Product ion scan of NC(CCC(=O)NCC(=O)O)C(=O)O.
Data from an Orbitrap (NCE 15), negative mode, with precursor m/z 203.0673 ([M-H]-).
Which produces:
+++ (30-100%) at m/z 185.0559 [C7H9N2O4-] 128.0346 [C5H6NO3-] 141.0663 [C6H9N2O2-].
++ (5-30%) at m/z 203.0664 [C7H11N2O5-] 74.0242 [C2H4NO2-] 167.0454 [C7H7N2O3-].
